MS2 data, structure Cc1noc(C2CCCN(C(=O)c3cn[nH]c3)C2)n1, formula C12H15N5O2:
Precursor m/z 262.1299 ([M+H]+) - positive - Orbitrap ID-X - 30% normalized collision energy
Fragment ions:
<pre>
95.024: 67
139.087: 6
151.087: 5
168.113: 100
194.093: 3
262.130: 3
</pre>
